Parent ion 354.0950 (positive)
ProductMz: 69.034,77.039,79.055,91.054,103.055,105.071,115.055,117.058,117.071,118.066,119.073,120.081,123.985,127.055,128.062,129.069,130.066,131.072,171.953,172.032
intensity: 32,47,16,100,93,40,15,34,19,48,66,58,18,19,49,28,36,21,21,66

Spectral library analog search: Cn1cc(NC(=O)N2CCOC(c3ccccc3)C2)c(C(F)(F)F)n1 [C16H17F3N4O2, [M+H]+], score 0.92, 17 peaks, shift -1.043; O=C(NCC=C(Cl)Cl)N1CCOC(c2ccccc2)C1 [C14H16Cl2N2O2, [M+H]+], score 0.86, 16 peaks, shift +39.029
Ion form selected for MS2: [M+NH4]+
Give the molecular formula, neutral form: C15H16N2O3S2
Which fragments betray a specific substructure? 91.054 = benzyl/tropylium, 77.039 = phenyl
Elucidated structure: CC(=O)NCc1ccc(S(=O)(=O)N2CCc3ccccc32)s1
MS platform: Bruker timsTOF Pro 2
Which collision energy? 60 eV
CCS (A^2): 181.7
